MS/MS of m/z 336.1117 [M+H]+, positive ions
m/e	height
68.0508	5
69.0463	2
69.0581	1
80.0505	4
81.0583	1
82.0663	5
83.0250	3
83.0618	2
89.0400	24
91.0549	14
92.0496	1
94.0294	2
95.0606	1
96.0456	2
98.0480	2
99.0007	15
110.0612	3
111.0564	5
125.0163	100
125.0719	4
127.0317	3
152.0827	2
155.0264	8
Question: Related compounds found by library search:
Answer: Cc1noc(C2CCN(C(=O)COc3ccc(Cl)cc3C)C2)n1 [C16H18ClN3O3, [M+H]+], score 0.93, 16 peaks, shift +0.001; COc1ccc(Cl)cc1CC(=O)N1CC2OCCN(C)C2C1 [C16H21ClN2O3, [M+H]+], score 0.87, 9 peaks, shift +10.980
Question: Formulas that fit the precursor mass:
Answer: C10H21F3N3O2PS (0.0 ppm), C16H18ClN3O3 (+2.3 ppm), C9H12F3N9O2 (-6.5 ppm), C12H14FN9S (-9.7 ppm), C10H17N5O8 (-9.8 ppm); 74 CHNOPSFCl formulas within 10 ppm
Question: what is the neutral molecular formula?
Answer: C16H18ClN3O3
Question: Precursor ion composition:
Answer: C16H19ClN3O3+
Question: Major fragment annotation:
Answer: 155.0264 C8H8ClO+; 125.0163 C7H6Cl+; 99.0007 C5H4Cl+; 91.0549 C7H7+; 89.0400 C7H5+
Question: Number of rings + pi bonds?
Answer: 9
Question: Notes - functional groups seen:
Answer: amide; benzene ring; pyrrolidine; aryl chloride
Question: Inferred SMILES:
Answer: Cc1noc(C2CCN(C(=O)COc3cccc(Cl)c3C)C2)n1
Question: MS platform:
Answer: Bruker timsTOF Pro 2
Question: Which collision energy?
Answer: 60 eV
Question: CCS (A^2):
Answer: 181.6
